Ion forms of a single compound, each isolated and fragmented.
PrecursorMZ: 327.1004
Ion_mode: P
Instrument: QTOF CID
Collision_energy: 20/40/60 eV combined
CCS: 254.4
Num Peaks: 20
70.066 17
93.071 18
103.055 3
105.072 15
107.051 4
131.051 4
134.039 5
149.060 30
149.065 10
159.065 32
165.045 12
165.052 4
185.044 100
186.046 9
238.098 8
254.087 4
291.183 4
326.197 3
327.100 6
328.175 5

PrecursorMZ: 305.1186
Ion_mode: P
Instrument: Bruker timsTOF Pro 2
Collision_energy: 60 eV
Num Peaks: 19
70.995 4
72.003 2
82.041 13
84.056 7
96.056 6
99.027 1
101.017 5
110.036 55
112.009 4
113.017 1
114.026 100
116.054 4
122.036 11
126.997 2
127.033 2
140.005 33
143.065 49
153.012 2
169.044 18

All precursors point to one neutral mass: 304.1112 from 327.1004 as [M+Na]+; 304.1113 from 305.1186 as [M+H]+.
formula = C13H16N6OS
fragments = from the [M+Na]+ precursor, 185.044 C7H6N4NaO+; 165.045 C6H10N2NaS+
smiles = CCCc1csc(NC(=O)Nc2ccn(CCC#N)n2)n1
name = 1-[1-(2-cyanoethyl)-1H-pyrazol-3-yl]-3-(4-propyl-1,3-thiazol-2-yl)urea
